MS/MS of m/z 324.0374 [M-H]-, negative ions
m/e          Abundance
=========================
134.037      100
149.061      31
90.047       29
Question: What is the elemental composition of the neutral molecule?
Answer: C14H15NO4S2
Question: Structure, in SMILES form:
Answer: COC(=O)c1ccc(CCNS(=O)(=O)c2cccs2)cc1
Question: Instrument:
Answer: Bruker timsTOF Pro 2
Question: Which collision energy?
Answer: 40 eV
Question: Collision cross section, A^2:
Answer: 177.7
